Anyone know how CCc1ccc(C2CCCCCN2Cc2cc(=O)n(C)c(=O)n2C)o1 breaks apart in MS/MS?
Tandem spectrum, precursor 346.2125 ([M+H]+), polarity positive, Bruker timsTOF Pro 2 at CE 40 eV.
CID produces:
Peak m/z, Intensity
81.0699, 13
109.0650, 100
125.0712, 35
127.0870, 13
141.0662, 26
153.0660, 14
154.0738, 18
177.1282, 13
CCS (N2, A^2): 183.4
